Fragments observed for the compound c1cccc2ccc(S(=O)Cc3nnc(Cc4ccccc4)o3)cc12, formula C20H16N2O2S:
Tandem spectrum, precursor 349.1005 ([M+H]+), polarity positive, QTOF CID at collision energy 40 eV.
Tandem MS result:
174.0795:100[C10H10N2O+] 91.0547:44[C7H7+] 159.0268:23[C10H7S+] 132.0686:19[C8H8N2+] 115.0547:18 117.0703:16 186.0380:10 118.0420:6 103.0542:6 175.0219:5[C10H7OS+] 129.0581:3 130.0654:3
